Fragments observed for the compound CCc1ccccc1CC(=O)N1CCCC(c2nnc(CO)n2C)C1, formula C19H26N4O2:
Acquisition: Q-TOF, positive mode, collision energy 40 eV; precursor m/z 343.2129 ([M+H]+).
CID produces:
high (above 30% of base peak) at m/z 119.086 [C9H11+] 168.114 [C8H14N3O+] 197.140 [C9H17N4O+].
mid (5-30%) at m/z 91.054 [C7H7+] 128.082 [C5H10N3O+] 140.083 [C6H10N3O+] 166.097 [C8H12N3O+] 180.113 [C9H14N3O+].
low (below 5%) at m/z 70.065 [C4H8N+] 117.070 [C9H9+] 136.088 [C7H10N3+] 151.123 325.202 [C19H25N4O+] 343.213 [C19H27N4O2+].
CCS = 182.4
